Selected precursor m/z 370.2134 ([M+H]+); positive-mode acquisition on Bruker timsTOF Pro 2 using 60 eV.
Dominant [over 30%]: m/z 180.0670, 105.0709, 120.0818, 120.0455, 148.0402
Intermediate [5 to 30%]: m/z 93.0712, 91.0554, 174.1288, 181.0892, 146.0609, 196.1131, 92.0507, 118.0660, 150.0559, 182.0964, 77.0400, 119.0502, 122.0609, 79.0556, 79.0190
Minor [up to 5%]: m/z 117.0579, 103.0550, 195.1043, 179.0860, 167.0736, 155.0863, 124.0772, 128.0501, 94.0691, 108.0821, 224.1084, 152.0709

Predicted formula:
C21H27N3O3
Which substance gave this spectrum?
methyl 2,4-dimethyl-5-[({2-[(pyrrolidin-1-yl)methyl]phenyl}methyl)carbamoyl]-1H-pyrrole-3-carboxylate
Best-matching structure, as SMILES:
COC(=O)c1c(C)[nH]c(C(=O)NCc2ccccc2CN2CCCC2)c1C
